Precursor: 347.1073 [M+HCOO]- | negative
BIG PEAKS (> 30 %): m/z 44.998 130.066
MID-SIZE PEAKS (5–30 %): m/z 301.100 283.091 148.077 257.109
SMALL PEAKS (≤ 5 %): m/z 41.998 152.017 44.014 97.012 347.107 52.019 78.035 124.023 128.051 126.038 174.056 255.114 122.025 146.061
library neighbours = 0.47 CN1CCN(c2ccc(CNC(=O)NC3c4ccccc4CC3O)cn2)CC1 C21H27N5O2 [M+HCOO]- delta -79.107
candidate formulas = C8H20ClFN6OS (-0.3 ppm), C16H18N2O2S (+0.7 ppm), C10H24Cl2N4S (-2.6 ppm), C13H16F2N2O4 (+4.2 ppm); 24 CHNOPSFCl formulas within 5 ppm
formula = C16H18N2O2S
diagnostic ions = 41.998 = cyanate
groups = alcohol; urea; benzene ring; thiophene
smiles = Cc1ccc(CNC(=O)NC2c3ccccc3CC2O)s1
name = 1-[(1R,2S)-2-hydroxy-2,3-dihydro-1H-inden-1-yl]-3-[(5-methylthiophen-2-yl)methyl]urea
instrument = Orbitrap ID-X, MSn scans merged into one pseudo-MS2
collision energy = merged NCE 15/20/40/60
